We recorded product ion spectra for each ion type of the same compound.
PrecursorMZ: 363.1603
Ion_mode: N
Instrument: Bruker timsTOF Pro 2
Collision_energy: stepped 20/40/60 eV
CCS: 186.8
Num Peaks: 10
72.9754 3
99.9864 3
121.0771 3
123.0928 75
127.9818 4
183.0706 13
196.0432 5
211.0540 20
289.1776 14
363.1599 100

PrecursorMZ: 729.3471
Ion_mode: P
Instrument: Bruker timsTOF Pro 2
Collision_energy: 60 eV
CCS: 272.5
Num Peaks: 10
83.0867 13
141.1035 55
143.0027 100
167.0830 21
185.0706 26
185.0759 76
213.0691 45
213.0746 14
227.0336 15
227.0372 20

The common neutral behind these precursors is 364.1676 from 363.1603 as [M-H]-; 364.1699 from 729.3471 as [2M+H]+.
What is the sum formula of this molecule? C16H24N6O2S
Assign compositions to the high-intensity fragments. from the [2M+H]+ precursor, 213.0691 C9H13N2O2S+; 143.0027 C3H3N4OS+; 141.1035 C7H13N2O+; 83.0867 C6H11+
Identify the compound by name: N-(3-tert-butyl-1,2-oxazol-5-yl)-2-[(1-cyclohexyl-1H-1,2,3,4-tetrazol-5-yl)sulfanyl]acetamide
Structure, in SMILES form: CC(C)(C)c1cc(NC(=O)CSc2nnnn2C2CCCCC2)on1
